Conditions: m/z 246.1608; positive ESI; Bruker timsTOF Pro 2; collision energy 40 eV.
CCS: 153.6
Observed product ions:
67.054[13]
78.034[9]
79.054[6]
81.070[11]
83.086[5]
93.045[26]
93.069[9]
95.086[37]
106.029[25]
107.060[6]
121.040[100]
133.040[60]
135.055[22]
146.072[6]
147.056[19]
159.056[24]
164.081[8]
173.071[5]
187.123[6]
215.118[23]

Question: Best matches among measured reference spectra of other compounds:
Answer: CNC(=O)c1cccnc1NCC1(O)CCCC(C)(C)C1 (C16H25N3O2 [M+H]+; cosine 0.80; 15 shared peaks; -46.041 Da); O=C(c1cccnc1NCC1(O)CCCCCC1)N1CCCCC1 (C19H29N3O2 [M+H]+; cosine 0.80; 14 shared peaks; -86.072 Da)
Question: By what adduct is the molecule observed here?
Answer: [M+H-H2O]+
Question: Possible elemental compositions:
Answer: C7H21N9S (+0.1 ppm), C14H21N3O2 (+2.7 ppm), C13H26ClNO2 (-4.3 ppm), C9H22ClN7 (+6.0 ppm), C7H18FN9O (+8.6 ppm); 7 CHNOPSFCl formulas within 10 ppm
Question: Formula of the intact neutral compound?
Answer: C14H21N3O2
Question: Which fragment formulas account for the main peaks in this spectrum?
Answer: 215.118 C13H15N2O+; 159.056 C9H7N2O+; 135.055 C7H7N2O+; 133.040 C7H5N2O+; 121.040 C6H5N2O+; 106.029 C6H4NO+; 95.086 C7H11+; 93.045 C5H5N2+
Question: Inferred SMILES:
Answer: C1CCC(O)(CNc2ncccc2C(=O)NC)CC1
